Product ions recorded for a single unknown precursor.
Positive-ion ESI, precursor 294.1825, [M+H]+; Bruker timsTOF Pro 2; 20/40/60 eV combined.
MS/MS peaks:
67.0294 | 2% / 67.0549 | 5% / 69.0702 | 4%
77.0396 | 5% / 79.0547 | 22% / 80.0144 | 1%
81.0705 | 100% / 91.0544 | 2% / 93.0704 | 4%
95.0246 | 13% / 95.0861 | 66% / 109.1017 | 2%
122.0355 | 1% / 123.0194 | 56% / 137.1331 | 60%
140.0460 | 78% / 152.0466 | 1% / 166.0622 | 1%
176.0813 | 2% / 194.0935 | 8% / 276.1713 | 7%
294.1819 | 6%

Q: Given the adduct [M+H]+, what is the neutral mass? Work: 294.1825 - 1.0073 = 293.1752 Da.
Considering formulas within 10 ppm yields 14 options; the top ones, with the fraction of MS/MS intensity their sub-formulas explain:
C15H23N3O3 +4.4 ppm, 98%
C13H25F2N3S +5.1 ppm, 62%
C10H24ClN7O +7.3 ppm, 88%
Top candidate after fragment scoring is C15H23N3O3 at +4.4 ppm with RDBE 6.
Can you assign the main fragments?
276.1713 C15H22N3O2+, loss of water (H2O)
194.0935 C9H12N3O2+, loss of C6H12O
140.0460 C5H6N3O2+, loss of C10H18O
137.1331 C10H17+, loss of C5H7N3O3
123.0194 C5H3N2O2+, loss of C10H21NO
95.0861 C7H11+, loss of C8H13N3O3
95.0246 C4H3N2O+, loss of C11H21NO2
81.0705 C6H9+, loss of C9H15N3O3
79.0547 C6H7+, loss of C9H17N3O3
Assign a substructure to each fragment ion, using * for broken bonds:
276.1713 *CC1(C(NC(=O)c2ccc(=O)[nH]n2)C(C)C)CCCC1
194.0935 *C(NC(=O)c1ccc(=O)[nH]n1)C(C)C
140.0460 *NC(=O)c1ccc(=O)[nH]n1
137.1331 *CC1(C(*)C(C)C)CCCC1
Structure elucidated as CC(C)C(NC(=O)c1ccc(=O)[nH]n1)C1(CO)CCCC1; its formula is C15H23N3O3.
